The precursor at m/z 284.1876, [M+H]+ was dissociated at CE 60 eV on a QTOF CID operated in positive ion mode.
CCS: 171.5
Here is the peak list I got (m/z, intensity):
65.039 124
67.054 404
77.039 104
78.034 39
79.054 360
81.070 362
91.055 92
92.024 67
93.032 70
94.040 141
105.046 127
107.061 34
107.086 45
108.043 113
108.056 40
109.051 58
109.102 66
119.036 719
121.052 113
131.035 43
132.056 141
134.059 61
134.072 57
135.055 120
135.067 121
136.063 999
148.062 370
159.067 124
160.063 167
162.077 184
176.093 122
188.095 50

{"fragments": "148.062 C6H6N5+; 136.063 C5H6N5+; 119.036 C5H3N4+; 81.070 C6H9+; 67.054 C5H7+", "diagnostic_ions": "136.063 = protonated adenine", "formula": "C16H21N5", "smiles": "c1(NC2CC23CCCCC3)ncnc2c1ncn2C1CC1"}
